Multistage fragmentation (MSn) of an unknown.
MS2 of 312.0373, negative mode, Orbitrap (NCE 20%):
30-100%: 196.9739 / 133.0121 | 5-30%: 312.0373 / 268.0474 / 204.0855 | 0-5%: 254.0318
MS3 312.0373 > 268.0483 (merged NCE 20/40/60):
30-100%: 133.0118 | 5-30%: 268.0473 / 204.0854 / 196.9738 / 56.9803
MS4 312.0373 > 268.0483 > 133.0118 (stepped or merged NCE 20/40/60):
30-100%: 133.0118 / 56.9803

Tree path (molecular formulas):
C13H14NO4S2- -(CO2)-> C12H14NO2S2- -(C4H9NO2S)-> C8H5S-
Adduct	[M-H]-
Formula	C13H15NO4S2
Name	2-(N-propyl-1-benzothiophene-3-sulfonamido)acetic acid
Smiles	CCCN(CC(=O)O)S(=O)(=O)c1csc2ccccc12
